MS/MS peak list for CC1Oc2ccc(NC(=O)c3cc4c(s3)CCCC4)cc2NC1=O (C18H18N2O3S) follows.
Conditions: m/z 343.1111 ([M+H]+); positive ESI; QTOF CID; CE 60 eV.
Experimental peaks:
#	m/z	I	Ion
1	77.0385	8	C6H5+
2	91.0547	7	C7H7+
3	93.0700	9	C7H9+
4	97.0108	16	C5H5S+
5	103.0545	10	C8H7+
6	137.0060	13	C7H5OS+
7	137.0420	11	C8H9S+
8	165.0373	100	C9H9OS+
